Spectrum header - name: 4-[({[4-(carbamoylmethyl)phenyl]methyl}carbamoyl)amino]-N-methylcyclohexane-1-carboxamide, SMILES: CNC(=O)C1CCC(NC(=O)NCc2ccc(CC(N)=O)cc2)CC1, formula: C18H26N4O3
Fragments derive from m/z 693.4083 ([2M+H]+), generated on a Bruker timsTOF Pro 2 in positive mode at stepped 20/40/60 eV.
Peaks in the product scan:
m_z = [105.069, 126.093, 140.108, 148.077, 157.135, 165.104, 183.112, 347.208];
i = [7, 5, 18, 53, 15, 47, 27, 100];
